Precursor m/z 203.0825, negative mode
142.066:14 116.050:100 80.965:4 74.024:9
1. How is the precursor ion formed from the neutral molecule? [M-H]-
2. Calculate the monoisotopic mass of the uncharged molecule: 204.0899
3. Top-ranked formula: C11H12N2O2
4. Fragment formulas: 142.066 C10H8N-, 116.050 C8H6N-, 74.024 C2H4NO2-
5. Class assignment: Organoheterocyclic compounds > Indoles and derivatives > Indolyl carboxylic acids and derivatives
6. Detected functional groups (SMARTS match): carboxylic acid, primary amine, benzene ring, indole
7. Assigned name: tryptophan
8. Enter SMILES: NC(Cc1c[nH]c2ccccc12)C(=O)O
9. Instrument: Orbitrap ID-X
10. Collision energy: 60% (normalized)
